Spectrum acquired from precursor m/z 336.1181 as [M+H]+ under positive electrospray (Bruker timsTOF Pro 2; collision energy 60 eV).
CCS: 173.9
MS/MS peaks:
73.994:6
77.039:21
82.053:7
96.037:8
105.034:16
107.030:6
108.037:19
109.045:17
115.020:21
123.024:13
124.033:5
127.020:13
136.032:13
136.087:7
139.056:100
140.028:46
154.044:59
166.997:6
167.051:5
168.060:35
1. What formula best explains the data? C16H18FN3O2S
2. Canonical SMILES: C1CCCCn2c1nnc2SCc1ccc(C(=O)OC)c(F)c1
3. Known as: methyl 2-fluoro-4-({5H,6H,7H,8H,9H-[1,2,4]triazolo[4,3-a]azepin-3-ylsulfanyl}methyl)benzoate
